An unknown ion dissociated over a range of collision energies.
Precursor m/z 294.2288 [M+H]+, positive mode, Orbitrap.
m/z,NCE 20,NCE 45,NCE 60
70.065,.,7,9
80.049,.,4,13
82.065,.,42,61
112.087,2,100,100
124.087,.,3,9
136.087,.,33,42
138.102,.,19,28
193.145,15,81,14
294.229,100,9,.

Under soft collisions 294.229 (C15H28N5O+) leads; under hard collisions 112.087 (C5H10N3+) leads.
- Which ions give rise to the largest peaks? 193.145 C10H17N4+; 138.102 C7H12N3+; 136.087 C7H10N3+; 112.087 C5H10N3+; 82.065 C5H8N+; 80.049 C5H6N+
- Provide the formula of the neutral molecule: C15H27N5O
- Output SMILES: C1CN(c2nccn2CC)CCN1CC(=O)N(CC)CC
